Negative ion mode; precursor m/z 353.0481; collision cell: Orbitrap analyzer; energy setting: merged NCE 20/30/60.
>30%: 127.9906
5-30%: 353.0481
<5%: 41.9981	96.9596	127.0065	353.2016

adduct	[M-H]-
candidate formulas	C14H15ClN4O3S (+0.1 ppm), C10H5F3N10O2 (+1.3 ppm), C11H13ClF6N2O2 (-4.5 ppm), C17H13F3O3S (+4.6 ppm); 79 CHNOPSFCl formulas within 5 ppm
formula	C14H15ClN4O3S
precursor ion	C14H14ClN4O3S-
smiles	CC1CCn2ncc(C(=O)NS(=O)(=O)c3ccc(Cl)cn3)c2C1
